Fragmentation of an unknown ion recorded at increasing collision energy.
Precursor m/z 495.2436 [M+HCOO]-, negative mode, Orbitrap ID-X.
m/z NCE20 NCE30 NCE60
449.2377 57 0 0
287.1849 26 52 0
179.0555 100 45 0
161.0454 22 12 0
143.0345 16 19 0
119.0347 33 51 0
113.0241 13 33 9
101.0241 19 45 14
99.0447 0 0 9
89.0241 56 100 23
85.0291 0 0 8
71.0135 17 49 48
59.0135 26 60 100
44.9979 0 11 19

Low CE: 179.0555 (C6H11O6-) most intense. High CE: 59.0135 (C2H3O2-) most intense.
{"fragments": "449.2377 C21H37O10-; 287.1849 C15H27O5-; 179.0555 C6H11O6-; 161.0454 C6H9O5-; 143.0345 C6H7O4-; 119.0347 C4H7O4-; 113.0241 C5H5O3-; 101.0241 C4H5O3-", "formula": "C21H38O10", "class": "Lipids and lipid-like molecules > Prenol lipids > Terpene glycosides", "np_class": "Terpenoids > Sesquiterpenoids > Eudesmane sesquiterpenoids", "smiles": "CC(C)(O)C1CCC2(CO)C(O)CCC(C)(O)C2C1OC1OC(CO)C(O)C(O)C1O", "name": "Dictamnoside D", "main_genus": "Dictamnus"}
